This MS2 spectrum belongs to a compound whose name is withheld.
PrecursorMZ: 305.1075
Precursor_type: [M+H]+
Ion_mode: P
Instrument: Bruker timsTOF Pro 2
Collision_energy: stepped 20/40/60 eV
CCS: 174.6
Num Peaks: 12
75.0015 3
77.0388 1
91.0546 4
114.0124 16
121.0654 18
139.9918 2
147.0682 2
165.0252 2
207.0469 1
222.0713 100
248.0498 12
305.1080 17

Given [M+H]+, one obtains M = 305.1075 - 1.0073 = 304.1002 Da.
Taking C14H16N4O2S from the 51 candidates at 10 ppm (+2.7 ppm error, RDBE 9).
Fragment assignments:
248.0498 C11H10N3O2S+, loss of C3H7N
222.0713 C10H12N3OS+, loss of C4H5NO
121.0654 C8H9O+, loss of C6H8N4OS
114.0124 C3H4N3S+, loss of C11H13NO2
91.0546 C7H7+, loss of C7H10N4O2S; benzyl/tropylium
Substructure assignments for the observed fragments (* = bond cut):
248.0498 *C(=O)Nc1nnc(Cc2cccc(OC)c2)s1
222.0713 *Nc1nnc(Cc2cccc(OC)c2)s1
121.0654 *Cc1cccc(OC)c1
114.0124 *Cc1nnc(N*)s1
Annotation: C=CCNC(=O)Nc1nnc(Cc2cccc(OC)c2)s1, C14H16N4O2S
